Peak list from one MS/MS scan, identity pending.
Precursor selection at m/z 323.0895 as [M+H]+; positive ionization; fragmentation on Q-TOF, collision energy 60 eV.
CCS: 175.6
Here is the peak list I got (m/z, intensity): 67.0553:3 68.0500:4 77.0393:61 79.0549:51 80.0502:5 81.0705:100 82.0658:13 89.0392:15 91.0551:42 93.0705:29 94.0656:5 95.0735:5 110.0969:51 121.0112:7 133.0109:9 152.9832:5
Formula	C15H18N2O2S2
Groups	secondary amine, sulfonamide, benzene ring, pyrrolidine, thiophene
Smiles	O=S(=O)(NC12CCCC1CNC2)c1cc2ccccc2s1
